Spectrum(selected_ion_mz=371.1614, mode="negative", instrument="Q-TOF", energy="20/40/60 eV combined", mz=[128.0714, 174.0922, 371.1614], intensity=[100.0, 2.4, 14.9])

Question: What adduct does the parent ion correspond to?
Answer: [M-H]-
Question: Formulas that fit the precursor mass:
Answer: C20H24N2O5 (+0.4 ppm), C18H26F2N2O2S (+1.0 ppm), C13H27ClF2N6S (+3.3 ppm), C20H24F4O2 (-6.9 ppm), C23H26ClFO (+8.2 ppm); 83 CHNOPSFCl formulas within 10 ppm
Question: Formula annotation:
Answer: C20H24N2O5
Question: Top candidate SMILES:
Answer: c1cc(OCc2c(C)noc2C)ccc1CC(=O)N1CCCCC1C(=O)O
